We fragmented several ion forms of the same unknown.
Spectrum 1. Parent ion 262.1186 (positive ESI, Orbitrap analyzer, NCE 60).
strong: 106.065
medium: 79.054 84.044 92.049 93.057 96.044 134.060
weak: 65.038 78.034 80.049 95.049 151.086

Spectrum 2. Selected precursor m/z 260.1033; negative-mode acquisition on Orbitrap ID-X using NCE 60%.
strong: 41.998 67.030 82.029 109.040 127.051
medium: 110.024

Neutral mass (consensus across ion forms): 261.1113 from 262.1186 as [M+H]+; 261.1106 from 260.1033 as [M-H]-
1. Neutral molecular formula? C13H15N3O3
2. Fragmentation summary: from the [M-H]- precursor, 127.051 C5H7N2O2-; 109.040 C5H5N2O-; 82.029 C4H4NO-; 67.030 C3H3N2-; 41.998 CNO-
3. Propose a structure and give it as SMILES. O=C1CCC(NC(=O)CCc2cccnc2)C(=O)N1
